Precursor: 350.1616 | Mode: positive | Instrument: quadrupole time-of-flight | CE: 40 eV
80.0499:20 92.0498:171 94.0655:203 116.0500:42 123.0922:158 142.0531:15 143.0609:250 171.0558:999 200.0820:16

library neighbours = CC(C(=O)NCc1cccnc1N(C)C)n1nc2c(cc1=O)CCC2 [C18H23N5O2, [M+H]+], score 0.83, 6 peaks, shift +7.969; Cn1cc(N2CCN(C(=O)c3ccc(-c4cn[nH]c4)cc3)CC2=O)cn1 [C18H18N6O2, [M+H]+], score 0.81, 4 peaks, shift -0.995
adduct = [M+H]+
formula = C19H19N5O2
fragments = 171.0558 C10H7N2O+, 143.0609 C9H7N2+, 94.0655 C6H8N+
smiles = n1(-c2cccc(C(=O)NCC(=O)N(C)Cc3cccnc3)c2)cccn1
